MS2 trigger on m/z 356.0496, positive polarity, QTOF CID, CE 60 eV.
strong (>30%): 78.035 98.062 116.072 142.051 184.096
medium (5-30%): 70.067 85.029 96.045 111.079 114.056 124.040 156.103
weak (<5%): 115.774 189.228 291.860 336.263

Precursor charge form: [M+H]+. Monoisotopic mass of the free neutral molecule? 355.0419. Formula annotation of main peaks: 184.096 C9H14NO3+, 142.051 C6H8NO3+, 98.062 C5H8NO+. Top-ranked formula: C15H18BrNO4. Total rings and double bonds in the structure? 7. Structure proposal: O=C(O)C1CCN(C(=O)CCCOc2ccccc2Br)C1. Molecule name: 1-[4-(2-bromophenoxy)butanoyl]pyrrolidine-3-carboxylic acid.
